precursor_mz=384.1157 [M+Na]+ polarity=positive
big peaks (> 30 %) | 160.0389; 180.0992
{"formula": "C18H20FN3O2S", "precursor_ion": "C18H20FN3NaO2S+", "smiles": "O=C(CCc1csc(NC(=O)c2ccc(F)cc2)n1)NC1CCCC1", "instrument": "Orbitrap ID-X", "collision_energy": "NCE 60"}
